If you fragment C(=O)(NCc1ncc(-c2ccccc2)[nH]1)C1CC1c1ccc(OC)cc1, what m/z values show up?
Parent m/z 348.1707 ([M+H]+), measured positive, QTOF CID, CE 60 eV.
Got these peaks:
>30% at m/z 91.055 103.055 115.055 131.049 132.057 142.042 157.076 160.052.
